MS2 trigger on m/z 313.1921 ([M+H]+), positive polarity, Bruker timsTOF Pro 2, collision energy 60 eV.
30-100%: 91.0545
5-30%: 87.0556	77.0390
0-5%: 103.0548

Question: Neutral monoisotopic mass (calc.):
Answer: 312.1838
Question: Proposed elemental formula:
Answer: C19H24N2O2
Question: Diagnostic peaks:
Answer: 91.0545 = benzyl/tropylium; 77.0390 = phenyl
Question: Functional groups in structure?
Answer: urea, benzene ring
Question: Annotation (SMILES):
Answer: CC(CCc1ccccc1)NC(=O)NCCOc1ccccc1
Question: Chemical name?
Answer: 1-(2-phenoxyethyl)-3-(4-phenylbutan-2-yl)urea
